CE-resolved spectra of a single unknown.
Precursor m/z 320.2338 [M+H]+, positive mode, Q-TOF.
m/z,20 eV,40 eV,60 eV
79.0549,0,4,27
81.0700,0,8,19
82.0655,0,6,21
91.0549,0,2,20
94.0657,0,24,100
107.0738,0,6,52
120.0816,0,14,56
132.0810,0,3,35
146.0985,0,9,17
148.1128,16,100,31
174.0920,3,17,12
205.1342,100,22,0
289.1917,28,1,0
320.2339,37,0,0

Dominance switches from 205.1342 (C12H17N2O+) to 94.0657 (C6H8N+) across the collision energy range.
Fragments	289.1917 C17H25N2O2+; 205.1342 C12H17N2O+; 174.0920 C11H12NO+; 148.1128 C10H14N+; 146.0985 C10H12N+; 132.0810 C9H10N+; 120.0816 C8H10N+; 107.0738 C7H9N+
Formula	C18H29N3O2
Smiles	CNC(=O)c1ccc(C2CCCCN2CC2CCCCO2)n1C
